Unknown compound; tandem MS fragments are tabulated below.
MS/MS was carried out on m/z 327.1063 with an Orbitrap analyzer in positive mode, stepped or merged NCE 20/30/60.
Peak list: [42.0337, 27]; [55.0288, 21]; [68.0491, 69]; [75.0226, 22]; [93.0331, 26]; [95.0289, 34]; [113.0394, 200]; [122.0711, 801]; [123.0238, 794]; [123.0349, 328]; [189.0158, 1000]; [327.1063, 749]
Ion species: [M+H]+
So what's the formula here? C14H13F3N4O2
Q: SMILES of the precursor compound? O=C(NC1CCCn2ncnc21)c1ccccc1OC(F)(F)F
